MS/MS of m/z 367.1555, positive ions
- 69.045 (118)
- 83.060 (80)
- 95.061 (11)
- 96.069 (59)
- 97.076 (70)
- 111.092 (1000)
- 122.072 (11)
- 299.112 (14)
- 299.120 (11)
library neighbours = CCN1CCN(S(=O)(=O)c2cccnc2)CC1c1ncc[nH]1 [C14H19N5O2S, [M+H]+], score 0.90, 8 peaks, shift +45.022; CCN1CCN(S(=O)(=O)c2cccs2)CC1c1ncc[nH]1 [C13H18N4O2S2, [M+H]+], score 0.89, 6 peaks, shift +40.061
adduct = [M+H]+
formula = C15H22N6O3S
precursor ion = C15H23N6O3S+
fragments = 111.092 C6H11N2+; 97.076 C5H9N2+; 96.069 C5H8N2+; 83.060 C4H7N2+; 69.045 C3H5N2+
smiles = CCN1CCN(S(=O)(=O)c2cc(C(N)=O)n(C)c2)CC1c1ncc[nH]1
name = 4-{[4-ethyl-3-(1H-imidazol-2-yl)piperazin-1-yl]sulfonyl}-1-methyl-1H-pyrrole-2-carboxamide
instrument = Bruker timsTOF Pro 2
collision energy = 40 eV
ccs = 186.9
